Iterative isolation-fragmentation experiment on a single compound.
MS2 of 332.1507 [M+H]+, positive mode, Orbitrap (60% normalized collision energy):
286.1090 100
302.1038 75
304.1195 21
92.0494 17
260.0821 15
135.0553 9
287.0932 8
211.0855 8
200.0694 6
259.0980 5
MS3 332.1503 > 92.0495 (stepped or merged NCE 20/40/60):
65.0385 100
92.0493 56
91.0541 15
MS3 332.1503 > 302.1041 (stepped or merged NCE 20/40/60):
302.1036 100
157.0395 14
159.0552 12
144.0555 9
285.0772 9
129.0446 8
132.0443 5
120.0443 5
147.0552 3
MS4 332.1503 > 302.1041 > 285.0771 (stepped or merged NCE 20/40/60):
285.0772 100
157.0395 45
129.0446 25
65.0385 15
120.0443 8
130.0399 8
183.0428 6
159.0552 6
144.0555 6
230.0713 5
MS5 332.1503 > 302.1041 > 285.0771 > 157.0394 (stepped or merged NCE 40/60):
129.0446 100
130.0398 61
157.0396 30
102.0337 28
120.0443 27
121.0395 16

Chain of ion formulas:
C19H18N5O+ -(C13H12N4O)-> C6H6N+
C19H18N5O+ -(C2H6)-> C17H12N5O+ -(H3N)-> C17H9N4O+
Give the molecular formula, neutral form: C19H17N5O
Proposed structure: CCOc1ccccc1Nc1ncnc2c1cnn2-c1ccccc1
